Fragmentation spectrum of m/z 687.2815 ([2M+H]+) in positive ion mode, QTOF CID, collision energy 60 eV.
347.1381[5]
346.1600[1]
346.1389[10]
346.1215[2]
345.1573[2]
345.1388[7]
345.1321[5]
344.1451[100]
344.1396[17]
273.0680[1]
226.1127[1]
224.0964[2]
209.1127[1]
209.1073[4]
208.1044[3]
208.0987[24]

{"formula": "C18H21N3O2S", "precursor_ion": "C36H43N6O4S2+", "rdbe": "10", "smiles": "CCN(CC)S(=O)(=O)c1ccc(-c2cn3ccc(C)cc3n2)cc1"}
